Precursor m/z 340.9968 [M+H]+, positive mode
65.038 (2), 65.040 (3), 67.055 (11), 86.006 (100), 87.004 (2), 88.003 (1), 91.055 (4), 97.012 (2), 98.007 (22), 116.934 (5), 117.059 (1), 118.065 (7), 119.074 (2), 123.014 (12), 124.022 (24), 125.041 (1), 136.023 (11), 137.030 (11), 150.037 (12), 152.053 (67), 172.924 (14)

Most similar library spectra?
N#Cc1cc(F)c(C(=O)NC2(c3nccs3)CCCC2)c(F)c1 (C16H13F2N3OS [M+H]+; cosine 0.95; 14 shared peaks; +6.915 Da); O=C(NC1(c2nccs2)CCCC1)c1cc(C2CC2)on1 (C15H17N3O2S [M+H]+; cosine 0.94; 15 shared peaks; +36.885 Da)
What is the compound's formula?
C13H13BrN2O2S
What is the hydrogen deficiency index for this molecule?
8
Enter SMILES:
c1cc(Br)oc1C(=O)NC1(c2nccs2)CCCC1
Instrument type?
Bruker timsTOF Pro 2
Which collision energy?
60 eV
Collision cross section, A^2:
166.8
